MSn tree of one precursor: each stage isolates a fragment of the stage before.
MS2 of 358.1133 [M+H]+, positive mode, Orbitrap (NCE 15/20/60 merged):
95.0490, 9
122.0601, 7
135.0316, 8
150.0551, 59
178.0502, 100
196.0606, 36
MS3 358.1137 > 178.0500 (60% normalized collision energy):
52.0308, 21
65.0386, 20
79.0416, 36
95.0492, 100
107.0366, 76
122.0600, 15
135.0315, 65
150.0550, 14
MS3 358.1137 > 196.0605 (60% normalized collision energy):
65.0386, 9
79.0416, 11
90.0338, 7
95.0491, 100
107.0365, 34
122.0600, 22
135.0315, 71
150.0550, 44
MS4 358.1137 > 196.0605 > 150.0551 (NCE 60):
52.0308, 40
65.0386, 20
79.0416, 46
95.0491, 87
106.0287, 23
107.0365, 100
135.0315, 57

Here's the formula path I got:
C15H20NO9+ -(C6H12O6)-> C9H8NO3+
C15H20NO9+ -(C6H10O5)-> C9H10NO4+ -(CH2O2)-> C8H8NO2+
FORMULA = C15H19NO9
CLASS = Carbohydrates and carbohydrate conjugates
SMILES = COc1ccc2c(c1)OC(OC1OC(CO)C(O)C(O)C1O)C(=O)N2
NAME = (2S,3R,4S,5S,6R)-2-[[(2R)-3-hydroxy-7-methoxy-2H-1,4-benzoxazin-2-yl]oxy]-6-(hydroxymethyl)oxane-3,4,5-triol
